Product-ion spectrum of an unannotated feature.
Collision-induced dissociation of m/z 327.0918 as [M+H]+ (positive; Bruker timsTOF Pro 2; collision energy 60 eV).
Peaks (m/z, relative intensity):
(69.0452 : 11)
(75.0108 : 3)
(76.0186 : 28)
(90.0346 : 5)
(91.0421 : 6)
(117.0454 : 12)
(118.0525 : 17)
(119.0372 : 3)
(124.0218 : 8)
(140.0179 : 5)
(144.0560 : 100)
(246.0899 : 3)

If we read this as [M+H]+, the neutral should be 327.0918 - 1.0073 = 326.0845 Da.
For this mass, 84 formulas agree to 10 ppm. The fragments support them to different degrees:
C11H17F2N2O5P +0.6 ppm, 100%
C13H15FN4O3S -1.1 ppm, 100%
C16H14N4O2S +2.4 ppm, 100%
Candidates C16H14N4O2S and C11H17F2N2O5P explain the spectrum equally; C16H14N4O2S is correct (+2.4 ppm, RDBE 12).
Explaining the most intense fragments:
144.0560 C8H6N3+, loss of C8H9NO2S
124.0218 C6H6NS+, loss of C10H9N3O2
91.0421 C6H5N+, loss of C10H10N3O2S
76.0186 C5H2N+, loss of C11H13N3O2S
69.0452 C3H5N2+, loss of C13H10N2O2S
Output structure CS(=O)c1ccc(NC(=O)c2cc(-n3cccn3)ccn2)cc1, formula C16H14N4O2S.
